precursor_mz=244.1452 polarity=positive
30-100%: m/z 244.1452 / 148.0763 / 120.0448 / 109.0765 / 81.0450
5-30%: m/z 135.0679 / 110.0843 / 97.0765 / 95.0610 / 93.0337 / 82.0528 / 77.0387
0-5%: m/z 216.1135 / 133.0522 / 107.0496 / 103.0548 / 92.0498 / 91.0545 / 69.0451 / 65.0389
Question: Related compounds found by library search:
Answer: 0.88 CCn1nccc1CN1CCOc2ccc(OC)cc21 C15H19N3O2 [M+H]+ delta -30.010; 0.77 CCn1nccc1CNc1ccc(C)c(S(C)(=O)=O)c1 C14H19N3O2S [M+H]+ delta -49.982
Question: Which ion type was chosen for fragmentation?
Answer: [M+H]+
Question: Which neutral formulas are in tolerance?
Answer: C11H18FN3O2 (-1.6 ppm), C14H17N3O (+3.1 ppm), C13H22ClNO (-4.4 ppm), C8H19F2N3O3 (-6.3 ppm), C9H17F4N3 (+8.5 ppm); 8 CHNOPSFCl formulas within 10 ppm
Question: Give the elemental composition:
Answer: C14H17N3O
Question: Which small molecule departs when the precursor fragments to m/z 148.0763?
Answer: C5H8N2
Question: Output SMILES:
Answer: CCn1nccc1CN1CCOc2ccccc21
Question: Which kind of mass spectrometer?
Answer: Bruker timsTOF Pro 2
Question: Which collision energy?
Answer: 20/40/60 eV combined
Question: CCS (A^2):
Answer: 156.1
